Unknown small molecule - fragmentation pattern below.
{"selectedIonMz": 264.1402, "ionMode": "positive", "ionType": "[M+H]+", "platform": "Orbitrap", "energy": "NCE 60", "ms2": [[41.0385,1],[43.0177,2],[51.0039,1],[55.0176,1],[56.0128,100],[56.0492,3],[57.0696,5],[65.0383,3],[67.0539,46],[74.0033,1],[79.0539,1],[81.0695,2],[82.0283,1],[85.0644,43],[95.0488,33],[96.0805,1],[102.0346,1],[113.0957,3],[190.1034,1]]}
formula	C12H19F2NO3
smiles	CCOC1(C(=O)N2CC(OC(F)F)C2)CCCC1
